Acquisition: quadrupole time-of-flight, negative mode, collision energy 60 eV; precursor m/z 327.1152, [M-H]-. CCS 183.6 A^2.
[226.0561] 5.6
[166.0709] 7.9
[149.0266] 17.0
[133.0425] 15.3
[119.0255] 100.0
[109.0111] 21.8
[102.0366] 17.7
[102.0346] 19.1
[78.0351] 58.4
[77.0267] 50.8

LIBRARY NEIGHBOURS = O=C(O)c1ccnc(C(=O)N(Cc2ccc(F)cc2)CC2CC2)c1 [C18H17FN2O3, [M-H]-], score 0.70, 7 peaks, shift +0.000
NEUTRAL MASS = 328.1223
FORMULA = C18H17FN2O3
RDBE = 11
SMILES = O=C(O)c1cc(C(=O)N(Cc2ccc(F)cc2)CC2CC2)ccn1
